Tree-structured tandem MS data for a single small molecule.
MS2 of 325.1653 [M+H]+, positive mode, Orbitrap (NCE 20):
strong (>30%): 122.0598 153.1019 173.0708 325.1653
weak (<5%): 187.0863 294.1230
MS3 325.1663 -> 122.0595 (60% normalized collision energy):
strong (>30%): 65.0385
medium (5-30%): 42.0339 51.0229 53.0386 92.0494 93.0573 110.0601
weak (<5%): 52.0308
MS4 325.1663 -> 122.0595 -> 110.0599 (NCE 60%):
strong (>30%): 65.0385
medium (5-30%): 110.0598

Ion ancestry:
C18H21N4O2+ -(C11H13N3O)-> C7H8NO+ -(C)-> C6H8NO+
Which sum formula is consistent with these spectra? C18H20N4O2. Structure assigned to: 3-(1H-1,3-BENZODIAZOL-2-YL)-N-[(2-METHOXYPYRIDIN-3-YL)METHYL]-N-METHYLPROPANAMIDE. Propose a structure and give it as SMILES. COc1ncccc1CN(C)C(=O)CCc1nc2ccccc2[nH]1.
